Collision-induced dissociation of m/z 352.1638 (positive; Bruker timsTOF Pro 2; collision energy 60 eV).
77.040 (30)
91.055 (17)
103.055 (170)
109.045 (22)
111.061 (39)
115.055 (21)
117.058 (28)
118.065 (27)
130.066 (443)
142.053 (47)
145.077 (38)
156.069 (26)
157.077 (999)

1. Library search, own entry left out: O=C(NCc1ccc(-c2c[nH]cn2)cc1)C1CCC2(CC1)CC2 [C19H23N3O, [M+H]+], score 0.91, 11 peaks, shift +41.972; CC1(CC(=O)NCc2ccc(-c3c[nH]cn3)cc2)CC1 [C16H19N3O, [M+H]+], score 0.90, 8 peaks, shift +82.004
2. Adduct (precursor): [M+H]+
3. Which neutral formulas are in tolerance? C18H20F3N3O (+1.9 ppm), C9H24ClF2N7O3 (-9.1 ppm), C18H26NO4P (-9.7 ppm); 52 CHNOPSFCl formulas within 10 ppm
4. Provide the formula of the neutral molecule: C18H20F3N3O
5. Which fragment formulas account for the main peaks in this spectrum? 145.077 C9H9N2+
6. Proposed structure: O=C(NCc1ccc(-c2c[nH]cn2)cc1)C1CCC(C(F)(F)F)CC1
7. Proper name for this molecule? N-{[4-(1H-imidazol-4-yl)phenyl]methyl}-4-(trifluoromethyl)cyclohexane-1-carboxamide
